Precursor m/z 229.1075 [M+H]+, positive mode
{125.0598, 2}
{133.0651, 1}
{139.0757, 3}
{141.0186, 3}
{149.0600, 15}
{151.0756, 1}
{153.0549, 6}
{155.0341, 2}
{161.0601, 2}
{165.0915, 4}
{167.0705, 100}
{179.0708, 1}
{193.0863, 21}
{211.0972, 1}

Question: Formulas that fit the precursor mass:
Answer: C7H12F4N4 (+1.8 ppm), C11H16O5 (+2.0 ppm), C9H18F2O2S (+2.9 ppm), C8H17FO6 (-3.0 ppm), C12H12N4O (-3.9 ppm); 6 CHNOPSFCl formulas within 5 ppm
Question: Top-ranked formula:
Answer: C11H16O5
Question: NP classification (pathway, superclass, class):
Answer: Polyketides; Cyclic polyketides
Question: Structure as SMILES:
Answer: COc1cc(=O)oc(C(C)C(C)O)c1CO
Question: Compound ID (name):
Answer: (7S,8R)-(-)-Chlamydospordiol
Question: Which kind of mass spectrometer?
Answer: Orbitrap ID-X
Question: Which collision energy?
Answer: 20% (normalized)
